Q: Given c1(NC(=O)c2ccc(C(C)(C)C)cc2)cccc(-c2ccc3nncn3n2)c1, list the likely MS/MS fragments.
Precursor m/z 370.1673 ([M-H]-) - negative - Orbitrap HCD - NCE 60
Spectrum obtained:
(41.998,21) = CNO-; (92.025,25); (119.036,100) = C5H3N4-; (143.025,7); (208.050,7);
(226.135,6); (236.057,29) = C12H6N5O-; (277.133,11); (354.135,66) = C21H16N5O-; (370.166,34) = C22H20N5O-
